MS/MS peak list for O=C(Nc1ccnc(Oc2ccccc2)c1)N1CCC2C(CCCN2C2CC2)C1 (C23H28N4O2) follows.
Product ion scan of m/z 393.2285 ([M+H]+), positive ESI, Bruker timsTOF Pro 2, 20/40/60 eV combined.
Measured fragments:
+++ [above 30% of base peak] at m/z 213.0669,393.2296.
++ [5-30%] at m/z 181.1708,138.1287,126.1286.
+ [below 5%] at m/z 137.0352,124.1133,112.1129,185.0719,96.0813,136.1133.
